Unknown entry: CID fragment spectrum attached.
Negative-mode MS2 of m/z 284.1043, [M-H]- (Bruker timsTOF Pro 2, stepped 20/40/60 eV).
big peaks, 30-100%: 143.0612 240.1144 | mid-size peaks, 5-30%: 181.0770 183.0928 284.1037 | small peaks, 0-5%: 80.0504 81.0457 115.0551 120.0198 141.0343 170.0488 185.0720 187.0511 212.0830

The [M-H]- assignment implies a neutral mass of 284.1043 + 1.0073 = 285.1116 Da.
With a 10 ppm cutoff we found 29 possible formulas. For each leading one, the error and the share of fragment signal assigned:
C15H15N3O3 +0.8 ppm, 100%
C11H19F3NO2P +3.6 ppm, 98%
C9H16N7O2P +4.4 ppm, 100%
C13H20NO4P -5.0 ppm, 99%
C8H12FN9O2 +6.2 ppm, 100%
Coverage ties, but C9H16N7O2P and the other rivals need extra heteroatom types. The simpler C15H15N3O3 is right (+0.8 ppm; RDBE 10).
Here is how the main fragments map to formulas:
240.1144 C14H14N3O-, loss of carbon dioxide (CO2)
143.0612 C9H7N2-, loss of C6H7NO3
80.0504 C5H6N-, loss of C10H8N2O3
Compound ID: 2-[N-cyclopropyl-1-(5-phenyl-1H-pyrazol-3-yl)formamido]acetic acid; molecular formula C15H15N3O3; SMILES O=C(O)CN(C(=O)c1cc(-c2ccccc2)[nH]n1)C1CC1
